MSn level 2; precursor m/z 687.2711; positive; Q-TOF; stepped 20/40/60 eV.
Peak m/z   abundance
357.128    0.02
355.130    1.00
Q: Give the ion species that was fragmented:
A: [2M+Na]+
Q: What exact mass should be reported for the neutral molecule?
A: 332.1404
Q: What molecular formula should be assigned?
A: C17H21ClN4O
Q: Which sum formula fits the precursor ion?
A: C34H42Cl2N8NaO2+
